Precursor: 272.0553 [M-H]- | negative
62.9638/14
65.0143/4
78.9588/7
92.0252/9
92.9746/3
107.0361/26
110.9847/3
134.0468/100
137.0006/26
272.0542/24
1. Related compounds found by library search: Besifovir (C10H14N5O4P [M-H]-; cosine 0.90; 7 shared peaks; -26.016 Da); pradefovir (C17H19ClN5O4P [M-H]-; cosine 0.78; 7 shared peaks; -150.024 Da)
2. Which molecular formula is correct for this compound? C8H12N5O4P
3. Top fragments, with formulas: 137.0006 C3H6O4P-; 134.0468 C5H4N5-; 62.9638 O2P-
4. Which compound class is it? Imidazopyrimidines / Purines and purine derivatives
5. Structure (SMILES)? Nc1ncnc2c1ncn2CCOCP(=O)(O)O
6. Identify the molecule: Adefovir
7. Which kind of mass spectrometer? Orbitrap ID-X, MSn scans merged into one pseudo-MS2
8. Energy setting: stepped or merged NCE 20/30/40/60
